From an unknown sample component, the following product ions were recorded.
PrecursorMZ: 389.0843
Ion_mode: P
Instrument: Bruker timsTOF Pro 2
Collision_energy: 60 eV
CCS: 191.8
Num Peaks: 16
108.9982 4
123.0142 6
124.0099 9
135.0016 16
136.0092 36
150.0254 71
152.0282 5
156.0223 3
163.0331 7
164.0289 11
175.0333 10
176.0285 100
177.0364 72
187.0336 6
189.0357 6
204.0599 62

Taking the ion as [M+H]+, the neutral mass is 389.0843 - 1.0073 = 388.0770 Da.
Exam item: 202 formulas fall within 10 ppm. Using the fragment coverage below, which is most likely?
C21H10F2N4O2 -0.4 ppm, 100%
C11H8F4N10O2 +0.6 ppm, 100%
C11H17ClN10S2 +0.7 ppm, 100%
C18H17ClN4O2S +2.4 ppm, 100%
No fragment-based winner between C18H17ClN4O2S and C21H10F2N4O2; C18H17ClN4O2S is assigned (+2.4 ppm, RDBE 12).
Peak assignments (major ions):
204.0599 C10H10N3S+, loss of C8H8ClNO2
176.0285 C8H6N3S+, loss of C10H12ClNO2
175.0333 C9H7N2S+, loss of C9H11ClN2O2
163.0331 C8H7N2S+, loss of C10H11ClN2O2
152.0282 C6H6N3S+, loss of C12H12ClNO2
136.0092 C6H4N2S+, loss of C12H14ClN2O2
135.0016 C6H3N2S+, loss of C12H15ClN2O2
Structure: COc1ccc(NC(=O)C2CCCN2c2ncnc3sccc23)c(Cl)c1 (C18H17ClN4O2S).
